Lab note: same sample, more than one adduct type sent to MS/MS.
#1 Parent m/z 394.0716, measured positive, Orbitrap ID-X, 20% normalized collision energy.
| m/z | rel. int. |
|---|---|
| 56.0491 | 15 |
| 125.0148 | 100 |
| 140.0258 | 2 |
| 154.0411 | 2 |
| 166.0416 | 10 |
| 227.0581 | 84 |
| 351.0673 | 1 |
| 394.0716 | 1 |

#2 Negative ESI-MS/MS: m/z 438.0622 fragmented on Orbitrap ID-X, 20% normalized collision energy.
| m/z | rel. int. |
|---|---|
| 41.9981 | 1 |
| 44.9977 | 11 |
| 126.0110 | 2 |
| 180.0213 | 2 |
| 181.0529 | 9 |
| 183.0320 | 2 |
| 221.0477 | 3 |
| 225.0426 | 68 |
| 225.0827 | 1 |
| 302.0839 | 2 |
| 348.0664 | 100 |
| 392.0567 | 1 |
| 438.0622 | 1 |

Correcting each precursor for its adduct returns 393.0643 from 394.0716 as [M+H]+; 393.0640 from 438.0622 as [M+HCOO]-.
Composition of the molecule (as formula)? C18H17Cl2N3O3
Annotated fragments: from the [M+HCOO]- precursor, 348.0664 C17H16Cl2N3O-, 225.0426 C10H10ClN2O2-, 44.9977 CHO2-
Best-matching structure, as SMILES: O1C(=O)N(c2ccc(Cl)cc2)CC1CNC(=O)NCc1ccc(Cl)cc1
